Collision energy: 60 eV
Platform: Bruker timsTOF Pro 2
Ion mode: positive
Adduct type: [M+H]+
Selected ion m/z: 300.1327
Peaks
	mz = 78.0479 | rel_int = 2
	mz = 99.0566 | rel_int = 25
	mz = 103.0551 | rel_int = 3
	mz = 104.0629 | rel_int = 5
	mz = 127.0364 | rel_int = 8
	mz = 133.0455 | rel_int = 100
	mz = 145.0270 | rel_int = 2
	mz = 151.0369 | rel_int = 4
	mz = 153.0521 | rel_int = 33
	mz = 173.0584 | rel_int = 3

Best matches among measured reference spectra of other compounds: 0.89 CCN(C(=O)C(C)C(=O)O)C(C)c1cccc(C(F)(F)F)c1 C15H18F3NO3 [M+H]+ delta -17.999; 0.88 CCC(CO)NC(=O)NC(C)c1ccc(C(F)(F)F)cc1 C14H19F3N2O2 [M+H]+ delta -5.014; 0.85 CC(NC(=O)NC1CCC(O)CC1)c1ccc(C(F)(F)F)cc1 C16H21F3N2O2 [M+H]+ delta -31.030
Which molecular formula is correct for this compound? C14H16F3N3O
What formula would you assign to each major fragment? 99.0566 C4H7N2O+
The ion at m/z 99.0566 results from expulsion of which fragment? C10H10F3N
Structural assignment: CCc1nnc(CNC(C)c2ccc(C(F)(F)F)cc2)o1
